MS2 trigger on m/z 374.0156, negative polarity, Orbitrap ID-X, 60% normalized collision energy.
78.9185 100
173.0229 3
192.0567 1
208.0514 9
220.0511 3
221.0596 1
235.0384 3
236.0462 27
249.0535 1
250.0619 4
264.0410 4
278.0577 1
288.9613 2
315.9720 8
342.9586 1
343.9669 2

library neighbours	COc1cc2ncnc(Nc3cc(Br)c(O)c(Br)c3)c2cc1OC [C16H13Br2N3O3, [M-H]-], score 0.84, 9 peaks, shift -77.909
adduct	[M-H]-
formula	C16H14BrN3O3
fragments	315.9720 C13H7BrN3O2-; 250.0619 C14H8N3O2-; 78.9185 Br-
rdbe	11
class	Benzodiazines
smiles	COc1cc2ncnc(Nc3ccc(O)c(Br)c3)c2cc1OC
name	WHI-P154
